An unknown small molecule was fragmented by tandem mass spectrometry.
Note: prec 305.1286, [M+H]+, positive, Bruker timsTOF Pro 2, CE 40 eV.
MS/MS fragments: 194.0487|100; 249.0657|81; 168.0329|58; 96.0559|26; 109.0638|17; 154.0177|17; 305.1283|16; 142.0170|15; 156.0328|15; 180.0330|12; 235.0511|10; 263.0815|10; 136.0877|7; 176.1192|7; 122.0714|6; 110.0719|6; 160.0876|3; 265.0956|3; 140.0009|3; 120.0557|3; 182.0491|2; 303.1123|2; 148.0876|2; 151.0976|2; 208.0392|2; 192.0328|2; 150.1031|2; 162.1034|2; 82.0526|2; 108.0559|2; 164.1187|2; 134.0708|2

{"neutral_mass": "304.1203", "precursor_ion": "C14H18ClN6+", "fragments": "249.0657 C10H10ClN6+, 194.0487 C9H9ClN3+, 168.0329 C7H7ClN3+, 109.0638 C5H7N3+, 96.0559 C4H6N3+", "formula": "C14H17ClN6", "rdbe": "9", "groups": "aniline nitrogen; piperidine; pyrimidine; aryl chloride", "smiles": "Clc1cnc(N2CCC(c3nncn3C3CC3)CC2)nc1"}
